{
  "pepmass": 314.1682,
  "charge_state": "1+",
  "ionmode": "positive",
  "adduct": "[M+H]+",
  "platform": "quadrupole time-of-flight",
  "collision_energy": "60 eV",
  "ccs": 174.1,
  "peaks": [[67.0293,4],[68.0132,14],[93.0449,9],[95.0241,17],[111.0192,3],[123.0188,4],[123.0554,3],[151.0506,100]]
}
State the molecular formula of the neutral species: C15H21F2N3O2. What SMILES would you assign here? O=C(NC(C(F)F)C1CCCCC1)c1cc2n(n1)CCCO2.
